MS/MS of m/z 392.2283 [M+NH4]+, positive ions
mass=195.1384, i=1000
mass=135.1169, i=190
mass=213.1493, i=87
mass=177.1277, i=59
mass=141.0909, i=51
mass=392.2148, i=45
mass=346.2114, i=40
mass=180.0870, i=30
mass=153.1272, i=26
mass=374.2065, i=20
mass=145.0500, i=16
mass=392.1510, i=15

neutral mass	374.1941
formula	C18H30O8
class	Fatty acyl glycosides
np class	Fatty acids / Octadecanoids / Jasmonic acids
smiles	CCC=CCC1C(CC(=O)O)CCC1OC1OC(CO)C(O)C(O)C1O
reported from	Perilla frutescens
instrument	Orbitrap ID-X
collision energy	NCE 15%
